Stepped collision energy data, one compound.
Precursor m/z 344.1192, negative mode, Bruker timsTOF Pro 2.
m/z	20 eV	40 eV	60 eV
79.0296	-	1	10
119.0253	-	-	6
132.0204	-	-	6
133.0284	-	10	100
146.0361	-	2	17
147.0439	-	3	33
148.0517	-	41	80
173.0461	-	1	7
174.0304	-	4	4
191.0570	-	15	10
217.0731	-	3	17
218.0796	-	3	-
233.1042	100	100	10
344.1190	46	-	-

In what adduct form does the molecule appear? [M-H]-
Molecular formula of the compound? C16H19N5O2S
Output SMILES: CC(C)N(CCc1nccs1)C(=O)c1cnc2c(cnn2C)c1O
